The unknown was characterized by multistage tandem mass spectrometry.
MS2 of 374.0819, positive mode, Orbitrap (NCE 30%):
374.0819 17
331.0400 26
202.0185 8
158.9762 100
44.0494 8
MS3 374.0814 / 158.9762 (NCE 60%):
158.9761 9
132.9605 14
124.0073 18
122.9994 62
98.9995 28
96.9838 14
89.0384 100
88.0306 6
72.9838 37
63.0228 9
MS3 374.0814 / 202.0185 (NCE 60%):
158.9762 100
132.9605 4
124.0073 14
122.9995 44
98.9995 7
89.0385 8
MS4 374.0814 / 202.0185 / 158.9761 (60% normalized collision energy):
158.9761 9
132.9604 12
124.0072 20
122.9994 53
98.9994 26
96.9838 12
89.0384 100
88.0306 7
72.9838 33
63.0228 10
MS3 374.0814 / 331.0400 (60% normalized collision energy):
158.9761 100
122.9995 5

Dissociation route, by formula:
C19H18Cl2N3O+, minus C12H13N3O gives C7H5Cl2+
C19H18Cl2N3O+, minus C2H5N gives C17H13Cl2N2O+
{"adduct": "[M+H]+", "formula": "C19H17Cl2N3O", "smiles": "CN1CC(c2nc3ccccc3n2Cc2ccc(Cl)c(Cl)c2)CC1=O"}
